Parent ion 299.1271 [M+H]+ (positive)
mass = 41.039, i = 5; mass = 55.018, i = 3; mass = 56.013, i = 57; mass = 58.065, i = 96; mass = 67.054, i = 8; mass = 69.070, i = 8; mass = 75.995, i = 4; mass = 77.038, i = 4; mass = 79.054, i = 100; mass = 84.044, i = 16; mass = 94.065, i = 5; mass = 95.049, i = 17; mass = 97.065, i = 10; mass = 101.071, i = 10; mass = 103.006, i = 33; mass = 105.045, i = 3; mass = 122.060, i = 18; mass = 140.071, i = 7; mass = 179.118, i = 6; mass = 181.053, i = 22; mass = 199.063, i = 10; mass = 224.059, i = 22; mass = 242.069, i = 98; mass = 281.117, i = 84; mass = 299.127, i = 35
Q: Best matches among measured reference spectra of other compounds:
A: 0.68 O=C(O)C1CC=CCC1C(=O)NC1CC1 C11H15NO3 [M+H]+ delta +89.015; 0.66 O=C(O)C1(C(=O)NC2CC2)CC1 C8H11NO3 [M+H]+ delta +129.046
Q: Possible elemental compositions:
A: C13H19ClN4O2 (+0.6 ppm), C13H27ClOS2 (+2.1 ppm), C19H19FS (+2.3 ppm); 18 CHNOPSFCl formulas within 5 ppm
Q: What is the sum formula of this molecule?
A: C13H19ClN4O2
Q: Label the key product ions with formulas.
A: 281.117 C13H18ClN4O+, 242.069 C10H13ClN3O2+, 224.059 C10H11ClN3O+, 181.053 C9H10ClN2+, 103.006 C3H4ClN2+, 79.054 C6H7+, 58.065 C3H8N+, 56.013 C2H2NO+
Q: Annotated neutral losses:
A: H2O (water) to 281.117
Q: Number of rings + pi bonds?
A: 6
Q: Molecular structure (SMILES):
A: O=C(NC1CC(Cn2cc(Cl)cn2)CC1O)N1CCC1
Q: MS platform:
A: Orbitrap ID-X, MSn scans merged into one pseudo-MS2
Q: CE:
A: stepped or merged NCE 15/20/40/60
